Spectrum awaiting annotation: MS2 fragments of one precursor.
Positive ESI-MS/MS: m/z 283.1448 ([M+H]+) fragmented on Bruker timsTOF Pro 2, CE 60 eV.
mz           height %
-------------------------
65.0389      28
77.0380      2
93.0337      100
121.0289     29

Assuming [M+H]+, what neutral mass results? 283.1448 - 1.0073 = 282.1375 Da.
Neutral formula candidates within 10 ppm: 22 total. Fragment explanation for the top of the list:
C10H18N8S 0.0 ppm, 100%
C17H18N2O2 +2.5 ppm, 100%
C15H23O3P -3.4 ppm, 100%
C16H23ClO2 -4.0 ppm, 100%
C12H19ClN6 +5.5 ppm, 100%
Coverage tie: C17H18N2O2 and C10H18N8S. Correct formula C17H18N2O2, mass error +2.5 ppm, RDBE 10.
Assign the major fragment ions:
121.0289 C7H5O2+, loss of C10H14N2
93.0337 C6H5O+, loss of C11H14N2O
65.0389 C5H5+, loss of C12H14N2O2
Likely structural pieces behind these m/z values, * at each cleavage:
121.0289 *C(=O)c1cccc(O)c1
93.0337 *c1cccc(O)c1
Result: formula C17H18N2O2, SMILES O=C(c1cccc(O)c1)N1CCC(Nc2ccccc2)C1
